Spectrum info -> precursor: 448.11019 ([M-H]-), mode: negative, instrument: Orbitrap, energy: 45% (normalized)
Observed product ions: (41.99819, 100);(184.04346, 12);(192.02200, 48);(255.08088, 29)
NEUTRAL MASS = 449.1176
FORMULA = C21H24ClN3O4S
FRAGMENTS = 255.08088 C11H15N2O3S-, 192.02200 C10H7ClNO-, 184.04346 C8H10NO2S-, 41.99819 CNO-
RDBE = 11
SMILES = CCN(CC)S(=O)(=O)c1ccc(C(=O)NC2CC(=O)N(c3ccc(Cl)cc3)C2)cc1
